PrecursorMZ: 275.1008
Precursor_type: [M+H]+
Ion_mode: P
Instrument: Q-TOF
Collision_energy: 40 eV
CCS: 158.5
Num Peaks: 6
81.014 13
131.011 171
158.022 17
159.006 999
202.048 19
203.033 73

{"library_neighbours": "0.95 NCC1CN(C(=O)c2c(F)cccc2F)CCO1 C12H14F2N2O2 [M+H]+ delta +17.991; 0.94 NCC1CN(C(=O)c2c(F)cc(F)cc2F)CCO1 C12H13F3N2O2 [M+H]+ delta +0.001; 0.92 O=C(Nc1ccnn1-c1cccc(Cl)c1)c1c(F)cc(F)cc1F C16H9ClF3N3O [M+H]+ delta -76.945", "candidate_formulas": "C12H13F3N2O2 (+2.2 ppm), C10H18F3O3P (-3.8 ppm), C7H14ClF3N6 (+5.4 ppm); 26 CHNOPSFCl formulas within 10 ppm", "formula": "C12H13F3N2O2", "fragments": "203.033 C9H6F3O2+; 159.006 C7H2F3O+; 131.011 C6H2F3+", "smiles": "NCC1CN(C(=O)c2cc(F)c(F)c(F)c2)CCO1"}
